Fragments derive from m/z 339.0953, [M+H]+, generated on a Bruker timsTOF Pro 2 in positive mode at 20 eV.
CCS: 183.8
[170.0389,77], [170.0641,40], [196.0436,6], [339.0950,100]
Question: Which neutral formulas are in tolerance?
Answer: C22H14N2S (+0.8 ppm), C14H18N4O2S2 (+2.7 ppm), C13H22O6S2 (+6.6 ppm), C10H16ClFN6O4 (-7.5 ppm); 101 CHNOPSFCl formulas within 10 ppm
Question: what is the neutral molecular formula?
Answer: C14H18N4O2S2
Question: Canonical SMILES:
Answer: CCCc1nnc(NC(=O)N2CCOC(c3ccsc3)C2)s1
